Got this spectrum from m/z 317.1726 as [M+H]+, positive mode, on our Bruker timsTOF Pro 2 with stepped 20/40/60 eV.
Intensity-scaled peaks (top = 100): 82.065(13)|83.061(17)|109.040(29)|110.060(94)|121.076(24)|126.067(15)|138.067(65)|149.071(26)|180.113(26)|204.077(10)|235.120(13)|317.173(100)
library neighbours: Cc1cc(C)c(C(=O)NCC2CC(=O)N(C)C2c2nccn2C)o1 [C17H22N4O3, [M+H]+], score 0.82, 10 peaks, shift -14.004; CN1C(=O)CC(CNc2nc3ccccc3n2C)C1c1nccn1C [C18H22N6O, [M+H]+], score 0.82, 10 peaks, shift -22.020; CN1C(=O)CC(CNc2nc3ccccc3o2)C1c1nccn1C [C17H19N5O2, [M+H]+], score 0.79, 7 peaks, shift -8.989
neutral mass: 316.1648
formula: C15H20N6O2
fragments: 180.113 C9H14N3O+, 149.071 C8H9N2O+, 138.067 C6H8N3O+, 126.067 C5H8N3O+, 121.076 C7H9N2+, 110.060 C6H8NO+, 109.040 C5H5N2O+, 83.061 C4H7N2+
groups: lactam, methoxy, imidazole, pyrimidine
smiles: COc1ccnc(NCC2CC(=O)N(C)C2c2nccn2C)n1
name: (4S,5R)-4-{[(4-methoxypyrimidin-2-yl)amino]methyl}-1-methyl-5-(1-methyl-1H-imidazol-2-yl)pyrrolidin-2-one
